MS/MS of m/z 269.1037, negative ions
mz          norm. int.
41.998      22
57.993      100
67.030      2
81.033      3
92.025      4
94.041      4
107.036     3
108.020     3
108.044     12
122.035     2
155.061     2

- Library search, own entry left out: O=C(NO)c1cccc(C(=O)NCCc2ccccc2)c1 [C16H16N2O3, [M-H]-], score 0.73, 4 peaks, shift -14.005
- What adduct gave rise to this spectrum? [M-H]-
- Formulas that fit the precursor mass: C10H19FO7 (-1.9 ppm), C14H14N4O2 (-2.6 ppm), C11H20F2O3S (+3.2 ppm); 10 CHNOPSFCl formulas within 5 ppm
- Which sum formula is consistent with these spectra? C14H14N4O2
- Peak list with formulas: 108.044 C4H4N4-, 94.041 C4H4N3-, 92.025 C4H2N3-, 57.993 CNO2-, 41.998 CNO-
- Motif-indicating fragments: 41.998 = cyanate
- Structure, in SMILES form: n1cc(C(=O)NO)cnc1NC1(c2ccccc2)CC1
- Instrument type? Orbitrap ID-X
- Energy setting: 60% (normalized)
